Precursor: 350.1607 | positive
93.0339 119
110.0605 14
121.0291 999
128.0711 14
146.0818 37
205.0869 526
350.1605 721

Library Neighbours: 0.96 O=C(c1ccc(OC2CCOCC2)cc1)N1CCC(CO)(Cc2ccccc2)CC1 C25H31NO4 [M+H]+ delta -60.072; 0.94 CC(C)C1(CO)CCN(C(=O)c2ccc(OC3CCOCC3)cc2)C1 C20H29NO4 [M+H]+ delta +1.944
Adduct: [M+H]+
Neutral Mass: 349.1525
Formula: C18H23NO6
Fragments: 205.0869 C12H13O3+, 146.0818 C6H12NO3+, 121.0291 C7H5O2+, 93.0339 C6H5O+
Groups: carboxylic acid, amide, alcohol, benzene ring, piperidine
Smiles: O(c1ccc(C(=O)N2CCC(O)(C(=O)O)CC2)cc1)C1CCOCC1
Instrument: Bruker timsTOF Pro 2
Collision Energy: 20/40/60 eV combined
Ccs: 192.0
